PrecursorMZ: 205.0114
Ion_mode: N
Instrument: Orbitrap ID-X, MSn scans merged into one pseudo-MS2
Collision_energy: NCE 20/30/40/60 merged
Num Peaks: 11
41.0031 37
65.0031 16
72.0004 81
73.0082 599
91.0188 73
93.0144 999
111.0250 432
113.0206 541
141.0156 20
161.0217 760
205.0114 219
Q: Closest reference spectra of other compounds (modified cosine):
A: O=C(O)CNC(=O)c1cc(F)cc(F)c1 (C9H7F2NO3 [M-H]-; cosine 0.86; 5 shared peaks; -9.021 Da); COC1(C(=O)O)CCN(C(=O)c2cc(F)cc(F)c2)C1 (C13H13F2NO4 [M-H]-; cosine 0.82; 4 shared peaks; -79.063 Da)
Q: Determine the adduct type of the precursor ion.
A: [M-H]-
Q: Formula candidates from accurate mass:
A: C6H2N6O3 (-0.8 ppm), C5H10Cl2F2N2 (-1.1 ppm), C6H10N2O2S2 (+1.5 ppm), C8H5F3O3 (-2.0 ppm), C11H4F2O2 (+3.6 ppm); 6 CHNOPSFCl formulas within 5 ppm
Q: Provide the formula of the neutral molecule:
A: C8H5F3O3
Q: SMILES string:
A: O=C(O)c1cc(F)cc(OC(F)F)c1
Q: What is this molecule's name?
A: 3-(difluoromethoxy)-5-fluorobenzoic acid
